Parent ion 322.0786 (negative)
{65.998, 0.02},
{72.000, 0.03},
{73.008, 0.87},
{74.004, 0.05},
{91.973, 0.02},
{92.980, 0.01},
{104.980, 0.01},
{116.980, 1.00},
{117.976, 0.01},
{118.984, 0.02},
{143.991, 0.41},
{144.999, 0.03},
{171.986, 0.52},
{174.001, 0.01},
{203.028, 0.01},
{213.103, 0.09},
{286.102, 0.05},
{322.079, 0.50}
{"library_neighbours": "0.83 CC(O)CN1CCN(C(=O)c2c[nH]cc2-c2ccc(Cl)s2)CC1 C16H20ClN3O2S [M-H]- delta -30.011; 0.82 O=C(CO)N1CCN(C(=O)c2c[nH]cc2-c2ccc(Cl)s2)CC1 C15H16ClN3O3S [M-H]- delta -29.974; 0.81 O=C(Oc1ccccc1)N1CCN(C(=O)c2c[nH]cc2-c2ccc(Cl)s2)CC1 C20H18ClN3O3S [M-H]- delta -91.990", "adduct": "[M-H]-", "formula": "C15H18ClN3OS", "fragments": "286.102 C15H16N3OS-; 171.986 C9H2NOS-; 143.991 C8H2NS-; 74.004 C5N-", "smiles": "CNC1CCCN(C(=O)c2c[nH]cc2-c2ccc(Cl)s2)C1", "instrument": "Orbitrap ID-X, MSn scans merged into one pseudo-MS2", "collision_energy": "stepped or merged NCE 20/40/45/60"}
